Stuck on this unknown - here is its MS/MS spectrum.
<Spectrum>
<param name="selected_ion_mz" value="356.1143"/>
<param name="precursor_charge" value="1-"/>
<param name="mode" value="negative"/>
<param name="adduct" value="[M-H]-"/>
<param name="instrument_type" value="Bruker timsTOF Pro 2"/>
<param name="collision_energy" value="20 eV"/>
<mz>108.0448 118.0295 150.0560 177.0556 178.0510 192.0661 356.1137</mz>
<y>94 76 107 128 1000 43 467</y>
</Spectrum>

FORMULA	C19H19NO6
GROUPS	carboxylic acid; amide; methoxy; benzene ring
SMILES	COc1cc(C(=O)O)ccc1CCNC(=O)C1COc2ccccc2O1
